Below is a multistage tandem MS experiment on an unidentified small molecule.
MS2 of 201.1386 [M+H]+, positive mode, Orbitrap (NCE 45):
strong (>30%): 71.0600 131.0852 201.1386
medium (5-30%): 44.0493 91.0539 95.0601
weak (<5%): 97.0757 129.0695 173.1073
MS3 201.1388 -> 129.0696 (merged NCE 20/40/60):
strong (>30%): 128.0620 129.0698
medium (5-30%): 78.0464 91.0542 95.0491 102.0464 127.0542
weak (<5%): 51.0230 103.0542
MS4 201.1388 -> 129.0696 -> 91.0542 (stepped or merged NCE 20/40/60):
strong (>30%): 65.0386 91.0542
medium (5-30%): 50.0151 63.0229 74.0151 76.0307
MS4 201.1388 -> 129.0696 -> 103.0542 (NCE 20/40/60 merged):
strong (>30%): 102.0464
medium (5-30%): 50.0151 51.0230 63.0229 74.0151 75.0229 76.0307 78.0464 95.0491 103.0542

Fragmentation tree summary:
C13H17N2+ -(C3H8N2)-> C10H9+ -(C3H2)-> C7H7+
C13H17N2+ -(C3H8N2)-> C10H9+ -(C2H2)-> C8H7+
formula: C13H16N2
class: Benzenoids > Tetralins
smiles: c1ccc2c(c1)CCCC2C1=NCCN1
name: Lopac-T-4264
